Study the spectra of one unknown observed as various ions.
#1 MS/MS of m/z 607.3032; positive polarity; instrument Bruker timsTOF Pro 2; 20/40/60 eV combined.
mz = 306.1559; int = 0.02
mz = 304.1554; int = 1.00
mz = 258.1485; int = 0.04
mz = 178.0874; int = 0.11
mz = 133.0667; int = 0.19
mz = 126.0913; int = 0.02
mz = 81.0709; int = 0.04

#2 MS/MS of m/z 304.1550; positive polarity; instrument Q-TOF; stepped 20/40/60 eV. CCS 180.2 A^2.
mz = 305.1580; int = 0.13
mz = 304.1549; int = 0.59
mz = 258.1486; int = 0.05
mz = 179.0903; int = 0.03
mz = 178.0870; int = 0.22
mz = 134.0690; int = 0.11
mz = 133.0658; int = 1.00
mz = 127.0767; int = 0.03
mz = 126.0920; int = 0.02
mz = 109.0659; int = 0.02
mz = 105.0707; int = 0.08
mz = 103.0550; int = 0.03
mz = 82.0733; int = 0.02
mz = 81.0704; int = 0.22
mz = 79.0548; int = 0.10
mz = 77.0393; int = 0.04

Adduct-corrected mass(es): 303.1480 from 607.3032 as [2M+H]+; 303.1477 from 304.1550 as [M+H]+.
formula	C17H21NO4
fragments	from the [2M+H]+ precursor, 304.1554 C17H22NO4+; 258.1485 C16H20NO2+; 178.0874 C10H12NO2+; 133.0667 C9H9O+; 81.0709 C6H9+
smiles	O=C(Cc1ccc2c(c1)CCO2)NC1CCC(C(=O)O)CC1
